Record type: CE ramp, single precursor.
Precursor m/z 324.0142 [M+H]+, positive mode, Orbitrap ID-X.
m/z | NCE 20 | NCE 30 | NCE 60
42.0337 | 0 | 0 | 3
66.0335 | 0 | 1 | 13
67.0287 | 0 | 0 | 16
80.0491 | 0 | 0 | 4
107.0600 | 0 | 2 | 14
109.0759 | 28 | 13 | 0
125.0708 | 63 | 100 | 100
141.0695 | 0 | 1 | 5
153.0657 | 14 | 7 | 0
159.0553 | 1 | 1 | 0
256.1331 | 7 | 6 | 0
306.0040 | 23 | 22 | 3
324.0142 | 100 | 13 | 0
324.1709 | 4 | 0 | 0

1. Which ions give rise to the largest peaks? 306.0040 C13H10BrFN3+, 109.0759 C6H9N2+, 107.0600 C6H7N2+
2. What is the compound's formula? C13H11BrFN3O
3. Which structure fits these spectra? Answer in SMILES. Cc1cc(C)nc(C(=O)Nc2ccc(Br)cc2F)n1
